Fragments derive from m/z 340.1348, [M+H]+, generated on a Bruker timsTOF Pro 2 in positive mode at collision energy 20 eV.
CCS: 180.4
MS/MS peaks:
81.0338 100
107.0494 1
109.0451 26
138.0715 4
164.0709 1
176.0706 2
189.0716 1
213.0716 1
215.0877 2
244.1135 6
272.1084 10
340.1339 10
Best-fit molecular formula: C20H18FNO3
Elucidated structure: O=C(COc1ccccc1)N(Cc1ccc(F)cc1)Cc1ccco1
Can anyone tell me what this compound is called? N-[(4-fluorophenyl)methyl]-N-[(furan-2-yl)methyl]-2-phenoxyacetamide
